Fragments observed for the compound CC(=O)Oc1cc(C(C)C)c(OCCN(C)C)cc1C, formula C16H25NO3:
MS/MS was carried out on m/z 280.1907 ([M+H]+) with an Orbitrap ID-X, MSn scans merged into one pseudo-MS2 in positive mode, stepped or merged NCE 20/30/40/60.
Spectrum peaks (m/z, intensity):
dominant, > 30 %: 72.080 [C4H10N+]	280.190 [C16H26NO3+] | intermediate, 5–30 %: 238.144 [C13H20NO3+]	44.049 [C2H6N+]	193.122 [C12H17O2+]	151.075 [C9H11O2+]	70.065 [C4H8N+]	235.133 [C14H19O3+]
